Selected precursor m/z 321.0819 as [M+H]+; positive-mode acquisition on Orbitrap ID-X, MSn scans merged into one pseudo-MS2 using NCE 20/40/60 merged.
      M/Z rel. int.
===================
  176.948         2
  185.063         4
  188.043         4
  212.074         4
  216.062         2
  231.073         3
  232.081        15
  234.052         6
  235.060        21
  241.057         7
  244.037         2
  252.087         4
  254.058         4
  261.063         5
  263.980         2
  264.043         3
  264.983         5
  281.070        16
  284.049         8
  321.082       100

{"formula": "C14H10F6N2", "rdbe": "8", "class": "Benzene and substituted derivatives / Biphenyls and derivatives", "smiles": "Nc1ccc(-c2ccc(N)cc2C(F)(F)F)c(C(F)(F)F)c1", "name": "2,2'-Bis(trifluoromethyl)benzidine"}
